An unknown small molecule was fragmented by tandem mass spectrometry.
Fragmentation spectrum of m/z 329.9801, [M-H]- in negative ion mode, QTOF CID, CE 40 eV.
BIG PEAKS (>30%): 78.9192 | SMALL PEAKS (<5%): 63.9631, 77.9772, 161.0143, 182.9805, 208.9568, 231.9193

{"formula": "C12H14BrNO3S", "smiles": "C=CCNC(=O)CS(=O)(=O)Cc1ccc(Br)cc1"}
